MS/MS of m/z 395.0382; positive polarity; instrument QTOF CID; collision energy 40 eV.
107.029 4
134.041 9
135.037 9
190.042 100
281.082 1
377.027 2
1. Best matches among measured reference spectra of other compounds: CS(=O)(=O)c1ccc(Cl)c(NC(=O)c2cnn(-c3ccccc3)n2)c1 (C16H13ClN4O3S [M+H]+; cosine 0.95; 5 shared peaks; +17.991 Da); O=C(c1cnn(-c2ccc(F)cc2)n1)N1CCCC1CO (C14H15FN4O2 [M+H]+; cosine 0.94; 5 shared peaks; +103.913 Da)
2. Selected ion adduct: [M+H]+
3. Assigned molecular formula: C16H12ClFN4O3S
4. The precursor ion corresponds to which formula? C16H13ClFN4O3S+
5. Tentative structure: CS(=O)(=O)c1ccc(Cl)c(NC(=O)c2cnn(-c3ccc(F)cc3)n2)c1
6. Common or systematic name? N-(2-chloro-5-methanesulfonylphenyl)-2-(4-fluorophenyl)-2H-1,2,3-triazole-4-carboxamide
